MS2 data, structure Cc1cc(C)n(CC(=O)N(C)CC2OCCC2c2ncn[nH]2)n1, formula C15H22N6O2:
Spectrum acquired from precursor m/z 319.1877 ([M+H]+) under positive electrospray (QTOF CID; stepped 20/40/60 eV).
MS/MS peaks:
<mzs>68.050 79.055 82.041 82.066 96.056 108.056 109.076 110.073 122.072 124.087 134.072 137.072 152.082 165.114 168.114 183.125 223.120 319.189</mzs>
<intensities>2 3 3 3 2 4 61 17 11 7 3 11 57 3 6 49 5 100</intensities>
<assignment>"C4H6N+" "" "C3H4N3+" "C5H8N+" "C4H6N3+" "C5H6N3+" "C6H9N2+" "C5H8N3+" "C6H8N3+" "C6H10N3+" "C7H8N3+" "C7H9N2O+" "C7H10N3O+" "C8H13N4+" "C8H14N3O+" "C8H15N4O+" "C10H15N4O2+" "C15H23N6O2+"</assignment>
CCS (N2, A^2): 172.0
